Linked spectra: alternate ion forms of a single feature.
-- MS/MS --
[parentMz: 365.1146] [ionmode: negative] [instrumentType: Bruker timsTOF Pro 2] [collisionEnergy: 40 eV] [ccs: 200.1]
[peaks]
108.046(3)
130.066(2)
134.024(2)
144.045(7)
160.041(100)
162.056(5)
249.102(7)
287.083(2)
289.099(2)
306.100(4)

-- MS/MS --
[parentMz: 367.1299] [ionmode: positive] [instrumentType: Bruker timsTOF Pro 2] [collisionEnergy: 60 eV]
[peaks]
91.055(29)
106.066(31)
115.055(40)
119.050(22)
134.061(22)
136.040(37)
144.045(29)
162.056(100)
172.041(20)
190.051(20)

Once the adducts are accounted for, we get 366.1219 from 365.1146 as [M-H]-, 366.1226 from 367.1299 as [M+H]+.
FORMULA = C20H18N2O5
FRAGMENTS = from the [M+H]+ precursor, 162.056 C9H8NO2+, 136.040 C7H6NO2+, 115.055 C9H7+, 106.066 C7H8N+, 91.055 C7H7+
NAME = 2-(2-methyl-3-oxo-3,4-dihydro-2H-1,4-benzoxazine-8-carbonyl)-1,2,3,4-tetrahydroisoquinoline-5-carboxylic acid
SMILES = c1ccc2c(c1C(=O)N1CCc3c(cccc3C(=O)O)C1)OC(C)C(=O)N2
